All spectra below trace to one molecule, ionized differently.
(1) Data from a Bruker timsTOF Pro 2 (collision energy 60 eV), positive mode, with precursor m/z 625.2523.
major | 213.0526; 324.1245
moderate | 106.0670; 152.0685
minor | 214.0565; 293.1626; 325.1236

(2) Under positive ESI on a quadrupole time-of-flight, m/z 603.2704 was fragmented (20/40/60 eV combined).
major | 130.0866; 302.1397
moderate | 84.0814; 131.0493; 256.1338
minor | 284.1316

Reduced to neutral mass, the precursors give 301.1315 from 625.2523 as [2M+Na]+; 301.1316 from 603.2704 as [2M+H]+.
1. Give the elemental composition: C17H19NO4
2. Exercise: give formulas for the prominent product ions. from the [2M+Na]+ precursor, 152.0685 C6H11NNaO2+, 106.0670 C7H8N+
3. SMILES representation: O=C(O)C1CCCCN1C(=O)CCc1cc2ccccc2o1
